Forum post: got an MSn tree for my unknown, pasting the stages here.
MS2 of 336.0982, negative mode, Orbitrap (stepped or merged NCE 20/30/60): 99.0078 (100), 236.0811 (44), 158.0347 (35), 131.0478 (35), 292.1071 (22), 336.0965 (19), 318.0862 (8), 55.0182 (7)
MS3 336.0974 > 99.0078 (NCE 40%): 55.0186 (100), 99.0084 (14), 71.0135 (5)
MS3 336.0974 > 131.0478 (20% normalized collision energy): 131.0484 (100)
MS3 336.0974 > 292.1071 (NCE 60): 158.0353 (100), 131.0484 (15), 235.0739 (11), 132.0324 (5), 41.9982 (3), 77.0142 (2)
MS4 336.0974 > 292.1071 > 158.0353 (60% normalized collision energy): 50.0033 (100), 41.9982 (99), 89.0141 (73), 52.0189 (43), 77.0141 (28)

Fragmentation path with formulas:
C18H14N3O4- -(C14H11N3O)-> C4H3O3-
C18H14N3O4- -(CO2)-> C17H14N3O2- -(C9H10O)-> C8H4N3O-
Adduct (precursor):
[M-H]-
What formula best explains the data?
C18H15N3O4
Putative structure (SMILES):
c12cnn(C(=O)c3ccccc3)c1ccc(NC(=O)CCC(=O)O)c2
